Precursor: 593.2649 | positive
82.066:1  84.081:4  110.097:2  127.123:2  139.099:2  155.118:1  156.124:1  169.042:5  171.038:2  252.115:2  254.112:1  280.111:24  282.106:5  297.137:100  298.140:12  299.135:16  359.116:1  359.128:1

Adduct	[2M+H]+
Neutral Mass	296.1292
Formula	C15H21ClN2O2
Fragments	297.137 C15H22ClN2O2+; 280.111 C15H19ClNO2+; 169.042 C9H10ClO+; 84.081 C5H10N+
Rdbe	6
Smiles	Cc1ccc(Cl)c(OC(C)C(=O)N2CCC(N)CC2)c1
Name	1-(4-aminopiperidin-1-yl)-2-(2-chloro-5-methylphenoxy)propan-1-one
Instrument	Bruker timsTOF Pro 2
Collision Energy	40 eV
Ccs	235.9
